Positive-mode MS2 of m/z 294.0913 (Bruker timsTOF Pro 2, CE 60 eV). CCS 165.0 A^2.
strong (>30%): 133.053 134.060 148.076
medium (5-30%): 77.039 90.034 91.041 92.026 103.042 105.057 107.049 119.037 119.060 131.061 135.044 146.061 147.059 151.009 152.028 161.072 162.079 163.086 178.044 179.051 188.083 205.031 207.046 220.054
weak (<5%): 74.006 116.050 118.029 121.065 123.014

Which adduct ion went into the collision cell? [M+H]+. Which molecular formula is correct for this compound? C13H15N3O3S. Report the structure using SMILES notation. COc1ccc(-c2nnc(SC(C)C(=O)O)n2C)cc1.
